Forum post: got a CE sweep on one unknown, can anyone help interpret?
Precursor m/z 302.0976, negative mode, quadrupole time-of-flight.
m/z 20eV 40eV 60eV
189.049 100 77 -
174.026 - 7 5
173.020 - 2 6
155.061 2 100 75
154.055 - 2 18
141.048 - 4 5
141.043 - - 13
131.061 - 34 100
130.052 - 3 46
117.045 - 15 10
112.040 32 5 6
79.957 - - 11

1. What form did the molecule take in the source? [M-H]-
2. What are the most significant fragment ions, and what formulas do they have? 189.049 C10H9N2S-, 112.040 C5H6NO2-
3. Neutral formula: C15H17N3O2S
4. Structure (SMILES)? Cc1ccc(-c2ncccc2NC(=O)NC2(CO)CC2)s1
